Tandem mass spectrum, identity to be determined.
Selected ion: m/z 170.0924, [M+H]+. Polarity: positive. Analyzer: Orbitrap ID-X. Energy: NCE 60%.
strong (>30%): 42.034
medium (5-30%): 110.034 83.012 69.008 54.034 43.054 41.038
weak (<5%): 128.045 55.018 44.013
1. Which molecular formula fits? C7H11N3O2
2. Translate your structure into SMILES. C(=O)(O)c1nnn(C(C)C)c1C
